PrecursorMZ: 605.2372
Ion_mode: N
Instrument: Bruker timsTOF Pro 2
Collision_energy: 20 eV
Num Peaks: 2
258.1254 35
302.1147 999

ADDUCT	[2M-H]-
FORMULA	C15H17N3O4
SMILES	Cn1c(=O)[nH]c2ccc(C(=O)N3CCCC3CC(=O)O)cc21
NAME	2-[1-(3-methyl-2-oxo-2,3-dihydro-1H-1,3-benzodiazole-5-carbonyl)pyrrolidin-2-yl]acetic acid
